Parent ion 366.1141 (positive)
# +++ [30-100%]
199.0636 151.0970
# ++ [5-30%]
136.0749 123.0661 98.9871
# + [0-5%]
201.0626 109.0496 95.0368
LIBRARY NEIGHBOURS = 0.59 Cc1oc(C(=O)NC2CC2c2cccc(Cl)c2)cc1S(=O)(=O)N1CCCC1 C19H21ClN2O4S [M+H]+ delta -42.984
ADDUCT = [M+Na]+
CANDIDATE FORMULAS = C16H22FNO4S (-1.4 ppm), C15H20F2N3O2P (-3.6 ppm), C11H17F4N5O3 (-5.5 ppm); 63 CHNOPSFCl formulas within 10 ppm
FORMULA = C16H22FNO4S
NAME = N-tert-butyl-2-[(6-fluoro-2,4-dihydro-1,3-benzodioxin-8-yl)methanesulfinyl]propanamide
SMILES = CC(C(=O)NC(C)(C)C)S(=O)Cc1cc(F)cc2c1OCOC2
INSTRUMENT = Bruker timsTOF Pro 2
COLLISION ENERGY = 40 eV
CCS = 181.6
